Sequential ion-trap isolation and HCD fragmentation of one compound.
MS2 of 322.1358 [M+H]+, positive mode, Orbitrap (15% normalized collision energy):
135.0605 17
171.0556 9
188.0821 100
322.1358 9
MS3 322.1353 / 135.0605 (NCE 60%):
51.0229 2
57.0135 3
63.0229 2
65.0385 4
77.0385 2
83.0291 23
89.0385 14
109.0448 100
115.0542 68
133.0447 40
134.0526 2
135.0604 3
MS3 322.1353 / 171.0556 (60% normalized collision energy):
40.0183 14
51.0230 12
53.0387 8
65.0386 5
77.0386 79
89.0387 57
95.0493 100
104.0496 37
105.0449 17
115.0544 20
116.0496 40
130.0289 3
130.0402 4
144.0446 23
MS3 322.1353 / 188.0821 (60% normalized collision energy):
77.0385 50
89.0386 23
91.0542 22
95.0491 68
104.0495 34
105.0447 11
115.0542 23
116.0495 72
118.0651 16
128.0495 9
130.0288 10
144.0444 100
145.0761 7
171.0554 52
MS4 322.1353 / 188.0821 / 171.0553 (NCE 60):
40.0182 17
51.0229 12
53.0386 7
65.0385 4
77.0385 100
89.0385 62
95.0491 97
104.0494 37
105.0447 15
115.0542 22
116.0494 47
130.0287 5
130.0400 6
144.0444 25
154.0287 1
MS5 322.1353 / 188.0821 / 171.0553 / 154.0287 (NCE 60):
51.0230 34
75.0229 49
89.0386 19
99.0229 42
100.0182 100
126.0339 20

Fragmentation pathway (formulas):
C19H17FN3O+, minus C10H9N3O gives C9H8F+
C19H17FN3O+, minus C9H10FN gives C10H7N2O+
C19H17FN3O+, minus C9H7F gives C10H10N3O+, minus H3N gives C10H7N2O+, minus H3N gives C10H4NO+
Q: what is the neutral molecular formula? C19H16FN3O. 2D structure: O=C(NC1CCc2ccc(F)cc21)c1cn[nH]c1-c1ccccc1.
